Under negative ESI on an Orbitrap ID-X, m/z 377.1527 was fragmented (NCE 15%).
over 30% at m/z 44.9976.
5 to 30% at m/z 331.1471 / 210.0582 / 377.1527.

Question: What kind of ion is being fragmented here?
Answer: [M+HCOO]-
Question: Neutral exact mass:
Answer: 332.1558
Question: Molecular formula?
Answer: C18H24N2O2S
Question: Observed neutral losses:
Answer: CH2O2 (formic acid from the adduct) to 331.1471
Question: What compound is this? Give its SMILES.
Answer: Cc1ccc(NC(=O)NCCC(CCO)c2cccs2)cc1C
